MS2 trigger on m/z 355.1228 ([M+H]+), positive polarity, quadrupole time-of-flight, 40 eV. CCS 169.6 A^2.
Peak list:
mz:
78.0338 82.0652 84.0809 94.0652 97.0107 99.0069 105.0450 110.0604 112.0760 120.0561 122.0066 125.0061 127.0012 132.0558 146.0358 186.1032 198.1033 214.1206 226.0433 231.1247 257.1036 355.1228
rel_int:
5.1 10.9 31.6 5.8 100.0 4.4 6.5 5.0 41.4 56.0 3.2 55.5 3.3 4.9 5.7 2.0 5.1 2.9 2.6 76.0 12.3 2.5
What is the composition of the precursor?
C18H19N4O2S+
Which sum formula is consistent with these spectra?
C18H18N4O2S
Functional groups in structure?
amide; pyridine; piperidine; thiophene
Compound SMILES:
c1ccc(-c2noc(C3CCN(C(=O)Cc4cccs4)CC3)n2)nc1
